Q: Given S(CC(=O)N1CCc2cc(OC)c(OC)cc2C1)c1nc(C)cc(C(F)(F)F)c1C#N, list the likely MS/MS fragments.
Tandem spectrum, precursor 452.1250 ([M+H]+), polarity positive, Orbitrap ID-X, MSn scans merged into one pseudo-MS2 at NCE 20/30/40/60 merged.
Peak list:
s (>30%): 165.0911 / 187.0478 / 194.1176 / 231.0198 / 259.0145
m (5-30%): 137.0509 / 146.0726 / 147.0678 / 150.0675 / 162.0914 / 177.0912 / 219.0199
